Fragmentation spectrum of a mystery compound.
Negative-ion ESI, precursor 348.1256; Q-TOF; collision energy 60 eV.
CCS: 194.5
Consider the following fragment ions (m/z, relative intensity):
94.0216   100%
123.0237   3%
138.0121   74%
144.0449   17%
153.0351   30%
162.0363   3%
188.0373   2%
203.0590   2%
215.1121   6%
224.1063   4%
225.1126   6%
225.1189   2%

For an [M-H]- ion, the uncharged species has mass 348.1256 + 1.0073 = 349.1329 Da.
Mass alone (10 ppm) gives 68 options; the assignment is C18H20FNO5, error +0.9 ppm, RDBE 9.
Which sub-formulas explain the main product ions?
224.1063 C15H14NO-, loss of C3H5FO4
215.1121 C14H14FN-, loss of C4H5O5
162.0363 C9H5FNO-, loss of C9H14O4
144.0449 C9H6NO-, loss of C9H13FO4
138.0121 C7H3FO2-, loss of C11H16NO3
94.0216 C6H3F-, loss of C12H16NO5
Cleaved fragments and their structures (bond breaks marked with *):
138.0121 *OC(=O)c1cc(*)cc(F)c1
94.0216 *c1cc(*)cc(F)c1
Which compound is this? 1-[3-fluoro-5-(methoxycarbonyl)benzoyl]-octahydro-1H-indole-2-carboxylic acid, C18H20FNO5, SMILES COC(=O)c1cc(F)cc(C(=O)N2C(C(=O)O)CC3CCCCC32)c1.
